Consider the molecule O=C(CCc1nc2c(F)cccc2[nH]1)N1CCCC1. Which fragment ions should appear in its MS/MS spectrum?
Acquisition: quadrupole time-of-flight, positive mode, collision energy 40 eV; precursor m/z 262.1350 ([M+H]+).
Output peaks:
1) 72.0809:8 (C4H10N+)
2) 110.0404:4
3) 126.0913:2 (C7H12NO+)
4) 137.0513:2 (C7H6FN2+)
5) 143.0610:3
6) 149.0514:100 (C8H6FN2+)
7) 163.0672:55 (C9H8FN2+)
8) 191.0620:64 (C10H8FN2O+)
CCS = 160.0
